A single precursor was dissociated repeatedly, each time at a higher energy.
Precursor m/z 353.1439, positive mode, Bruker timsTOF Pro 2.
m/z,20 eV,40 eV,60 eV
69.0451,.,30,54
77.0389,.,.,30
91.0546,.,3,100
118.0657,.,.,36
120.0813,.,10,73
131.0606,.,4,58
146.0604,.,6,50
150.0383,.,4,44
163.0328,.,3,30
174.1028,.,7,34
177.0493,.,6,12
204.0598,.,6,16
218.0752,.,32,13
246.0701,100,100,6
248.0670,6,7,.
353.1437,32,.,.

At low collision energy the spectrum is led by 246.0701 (C12H12N3OS+); at high energy, 91.0546 (C7H7+) takes over.
State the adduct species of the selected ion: [M+H]+
Determine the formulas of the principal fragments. 246.0701 C12H12N3OS+; 218.0752 C11H12N3S+; 204.0598 C10H10N3S+; 174.1028 C10H12N3+; 150.0383 C8H8NS+; 146.0604 C9H8NO+; 120.0813 C8H10N+; 118.0657 C8H8N+
Which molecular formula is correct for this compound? C19H20N4OS
Write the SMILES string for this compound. c1(-n2c(C)nnc2SCC(=O)N(C)c2ccccc2)cccc(C)c1
